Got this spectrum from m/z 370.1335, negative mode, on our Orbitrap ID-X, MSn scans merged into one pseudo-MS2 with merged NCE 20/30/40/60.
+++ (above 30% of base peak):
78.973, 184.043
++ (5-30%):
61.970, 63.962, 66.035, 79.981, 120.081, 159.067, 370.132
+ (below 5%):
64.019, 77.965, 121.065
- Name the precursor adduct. [M-H]-
- Neutral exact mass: 371.1416
- Best-matching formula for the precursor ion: C18H20N5O2S-
- Which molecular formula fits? C18H21N5O2S
- Moieties: sulfonamide, benzene ring
- Assigned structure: Cc1ccc(C)c(S(=O)(=O)NCCNc2ccc(-n3cccc3)nn2)c1
